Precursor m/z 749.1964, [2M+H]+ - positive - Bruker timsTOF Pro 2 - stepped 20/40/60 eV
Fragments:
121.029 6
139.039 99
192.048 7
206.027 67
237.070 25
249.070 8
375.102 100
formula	C18H18N2O5S
fragments	206.027 C10H8NO2S+; 192.048 C10H10NOS+; 139.039 C7H7O3+; 121.029 C7H5O2+
groups	carboxylic acid, amide, lactam, thioether, benzene ring, furan
smiles	Cc1oc(CN(C)C(=O)c2ccc3c(c2)NC(=O)C(C)S3)cc1C(=O)O
